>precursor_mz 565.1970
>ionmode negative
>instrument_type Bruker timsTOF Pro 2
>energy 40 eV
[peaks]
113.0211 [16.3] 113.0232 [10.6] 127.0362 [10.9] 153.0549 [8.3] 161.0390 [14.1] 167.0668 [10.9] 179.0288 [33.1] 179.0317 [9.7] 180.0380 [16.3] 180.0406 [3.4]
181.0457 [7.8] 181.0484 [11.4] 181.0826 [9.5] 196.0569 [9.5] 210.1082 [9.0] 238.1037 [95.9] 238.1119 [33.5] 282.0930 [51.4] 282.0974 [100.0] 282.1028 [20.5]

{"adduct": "[2M-H]-", "fragments": "210.1082 C12H14F2N-; 179.0317 C10H5F2O-; 153.0549 C8H9O3-; 113.0211 C6H3F2-", "formula": "C14H15F2NO3", "rdbe": "7", "smiles": "c1(F)cc(C2CC2C(=O)N(CC)CC(=O)O)ccc1F"}
